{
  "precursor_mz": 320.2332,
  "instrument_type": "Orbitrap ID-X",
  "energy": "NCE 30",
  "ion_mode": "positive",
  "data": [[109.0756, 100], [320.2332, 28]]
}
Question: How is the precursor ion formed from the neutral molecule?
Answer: [M+H]+
Question: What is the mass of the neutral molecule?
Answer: 319.2260
Question: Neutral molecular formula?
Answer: C18H29N3O2
Question: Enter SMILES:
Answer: Cc1n[nH]c(C)c1CC(C)C(=O)NC1CCCC12CCOCC2
